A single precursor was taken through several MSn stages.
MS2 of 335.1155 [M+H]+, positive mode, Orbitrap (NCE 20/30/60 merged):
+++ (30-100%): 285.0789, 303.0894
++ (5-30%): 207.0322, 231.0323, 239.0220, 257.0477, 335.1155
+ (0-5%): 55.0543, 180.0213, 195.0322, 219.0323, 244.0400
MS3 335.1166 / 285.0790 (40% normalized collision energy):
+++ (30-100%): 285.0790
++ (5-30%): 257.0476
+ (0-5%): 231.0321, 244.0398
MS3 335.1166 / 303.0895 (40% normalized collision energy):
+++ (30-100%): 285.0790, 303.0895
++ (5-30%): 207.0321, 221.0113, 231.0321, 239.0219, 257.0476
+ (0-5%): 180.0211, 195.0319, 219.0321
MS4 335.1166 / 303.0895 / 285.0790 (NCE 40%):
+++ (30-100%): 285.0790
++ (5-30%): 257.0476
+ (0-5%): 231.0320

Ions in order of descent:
C17H20ClN2O3+, minus CH6O2 gives C16H14ClN2O+
C17H20ClN2O3+, minus CH4O gives C16H16ClN2O2+, minus H2O gives C16H14ClN2O+
formula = C17H19ClN2O3
smiles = COC(=O)c1c(NC2CCCCC2)c2cccc(Cl)c2[nH]c1=O
name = METHYL 8-CHLORO-4-(CYCLOHEXYLAMINO)-2-OXO-1,2-DIHYDROQUINOLINE-3-CARBOXYLATE
